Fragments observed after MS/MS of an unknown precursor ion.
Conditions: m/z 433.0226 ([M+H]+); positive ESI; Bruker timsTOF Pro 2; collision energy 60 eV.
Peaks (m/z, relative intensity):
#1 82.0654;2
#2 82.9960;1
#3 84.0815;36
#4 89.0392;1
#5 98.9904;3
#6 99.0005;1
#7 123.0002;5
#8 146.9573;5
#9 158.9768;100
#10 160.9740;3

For [M+H]+ the neutral molecule weighs 433.0226 - 1.0073 = 432.0153.
Within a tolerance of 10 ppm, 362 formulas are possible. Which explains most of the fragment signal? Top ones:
C14H9N8O5PS -0.2 ppm, 100%
C21H9FN4O2S2 +0.5 ppm, 100%
C17H18Cl2N2O3S2 +4.0 ppm, 100%
Coverage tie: C17H18Cl2N2O3S2 and C14H9N8O5PS. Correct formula C17H18Cl2N2O3S2, mass error +4.0 ppm, RDBE 9.
Explained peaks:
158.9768 C7H5Cl2+, loss of C10H14N2O3S2
146.9573 C4H3O2S2+, loss of C13H16Cl2N2O
123.0002 C7H4Cl+, loss of C10H15ClN2O3S2
84.0815 C5H10N+, loss of C12H9Cl2NO3S2; tetrahydropyridinium (piperidine type)
Substructure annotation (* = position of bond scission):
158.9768 *Cc1ccc(Cl)c(Cl)c1
146.9573 *S(=O)(=O)c1cccs1
84.0815 *C1CCN(*)CC1
Structure: O=C(Cc1ccc(Cl)c(Cl)c1)N1CCC(NS(=O)(=O)c2cccs2)CC1 (C17H18Cl2N2O3S2).
